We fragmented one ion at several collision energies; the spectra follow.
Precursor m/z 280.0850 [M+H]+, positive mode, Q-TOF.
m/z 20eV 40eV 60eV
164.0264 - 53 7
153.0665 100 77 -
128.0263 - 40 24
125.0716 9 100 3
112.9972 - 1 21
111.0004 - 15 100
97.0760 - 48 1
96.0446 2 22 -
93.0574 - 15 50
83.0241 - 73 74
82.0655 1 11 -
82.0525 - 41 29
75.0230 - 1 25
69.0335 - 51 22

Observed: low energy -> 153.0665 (C7H9N2O2+) base peak; high energy -> 111.0004 (C6H4Cl+) base peak.
- Formula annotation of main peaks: 164.0264 C9H7ClN+; 153.0665 C7H9N2O2+; 128.0263 C6H7ClN+; 125.0716 C6H9N2O+; 111.0004 C6H4Cl+; 97.0760 C5H9N2+; 96.0446 C5H6NO+; 93.0574 C6H7N+
- Predicted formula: C13H14ClN3O2
- Predicted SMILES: Cc1noc(CCCC(=O)Nc2cccc(Cl)c2)n1
